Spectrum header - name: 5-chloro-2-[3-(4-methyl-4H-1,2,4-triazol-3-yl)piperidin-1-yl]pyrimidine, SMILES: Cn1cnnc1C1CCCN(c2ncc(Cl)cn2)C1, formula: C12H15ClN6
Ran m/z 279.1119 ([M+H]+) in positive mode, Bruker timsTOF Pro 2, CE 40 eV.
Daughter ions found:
above 30% of base peak: [150.103; 156.033; 136.087]
5-30%: [135.079; 134.072; 138.103; 110.072; 196.064; 124.087]
below 5%: [109.076; 129.022; 168.033]
Collision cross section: 159.2
